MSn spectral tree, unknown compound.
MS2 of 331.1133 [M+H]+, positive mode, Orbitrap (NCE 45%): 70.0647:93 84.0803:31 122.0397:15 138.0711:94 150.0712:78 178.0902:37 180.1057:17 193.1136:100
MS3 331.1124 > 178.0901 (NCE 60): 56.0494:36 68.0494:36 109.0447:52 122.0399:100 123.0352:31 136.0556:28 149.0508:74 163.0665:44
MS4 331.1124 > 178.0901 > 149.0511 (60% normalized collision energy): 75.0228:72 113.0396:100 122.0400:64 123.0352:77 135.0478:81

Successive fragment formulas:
C14H20FN2O4S+ -(C7H4FNO2)-> C7H16NO2S+ -(C2H5)-> C5H11NO2S+
Question: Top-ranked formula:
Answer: C14H19FN2O4S
Question: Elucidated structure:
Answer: O=C(O)CS(=O)(=O)CCN1CCN(c2ccc(F)cc2)CC1
